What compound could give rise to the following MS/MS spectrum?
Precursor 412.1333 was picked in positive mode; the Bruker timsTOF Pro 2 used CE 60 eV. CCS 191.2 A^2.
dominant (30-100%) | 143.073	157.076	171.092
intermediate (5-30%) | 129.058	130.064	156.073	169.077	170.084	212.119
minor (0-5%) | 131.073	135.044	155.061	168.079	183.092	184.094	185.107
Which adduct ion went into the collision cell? [M+H]+. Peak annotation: 171.092 C11H11N2+; 157.076 C10H9N2+; 129.058 C9H7N+. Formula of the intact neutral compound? C21H21N3O4S. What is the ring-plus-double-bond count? 13. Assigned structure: COC(=O)c1cccc(S(=O)(=O)N2CCN(c3cncc4ccccc34)CC2)c1.
